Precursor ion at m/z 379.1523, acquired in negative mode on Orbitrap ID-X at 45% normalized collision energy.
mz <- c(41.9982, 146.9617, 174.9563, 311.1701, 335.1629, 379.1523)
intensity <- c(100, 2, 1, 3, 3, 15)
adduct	[M-H]-
formula	C19H20N6O3
fragments	41.9982 CNO-
smiles	O=C(c1cccc(-c2noc(=O)[nH]2)c1)N1CCC(c2nnc3n2CCC3)CC1
